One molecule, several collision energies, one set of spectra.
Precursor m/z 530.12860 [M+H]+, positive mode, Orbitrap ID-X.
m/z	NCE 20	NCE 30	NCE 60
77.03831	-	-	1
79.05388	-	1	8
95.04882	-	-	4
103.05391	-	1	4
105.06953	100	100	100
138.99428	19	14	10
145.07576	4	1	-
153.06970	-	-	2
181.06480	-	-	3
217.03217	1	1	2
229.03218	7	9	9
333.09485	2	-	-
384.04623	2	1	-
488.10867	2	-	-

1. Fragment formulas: 138.99428 C7H4ClO+; 105.06953 C8H9+
2. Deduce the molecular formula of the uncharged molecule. C29H24ClN3O3S
3. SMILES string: Cc1ccc(CN(Cc2ccc(-c3ccccc3S(=O)(=O)NC#N)cc2)C(=O)c2ccccc2Cl)cc1
